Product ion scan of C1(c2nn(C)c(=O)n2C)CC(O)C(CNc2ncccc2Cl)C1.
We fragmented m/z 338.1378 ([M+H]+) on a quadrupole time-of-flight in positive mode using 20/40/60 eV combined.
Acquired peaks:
strong (>30%): 141.022 [C6H6ClN2+] 192.114 320.128 [C15H19ClN5O+] 338.138 [C15H21ClN5O2+]
medium (5-30%): 111.995 [C5H3ClN+] 114.067 [C4H8N3O+] 126.067 [C5H8N3O+] 135.092 [C8H11N2+]
